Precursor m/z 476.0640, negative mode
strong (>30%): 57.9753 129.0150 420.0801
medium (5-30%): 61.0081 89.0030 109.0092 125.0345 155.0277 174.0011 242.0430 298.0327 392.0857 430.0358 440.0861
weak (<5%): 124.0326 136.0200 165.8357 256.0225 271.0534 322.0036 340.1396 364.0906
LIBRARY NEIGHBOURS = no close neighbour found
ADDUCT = [M+Cl]-
NEUTRAL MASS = 441.0959
FORMULA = C22H17F2N3O3S
GROUPS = amide; benzene ring; thiazole; pyrimidine; aryl fluoride
SMILES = O=C(COc1ccc(F)cc1F)Nc1cccc(-c2csc3nc(C)c(C)c(=O)n23)c1
INSTRUMENT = Orbitrap ID-X, MSn scans merged into one pseudo-MS2
COLLISION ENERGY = stepped or merged NCE 15/20/40/60
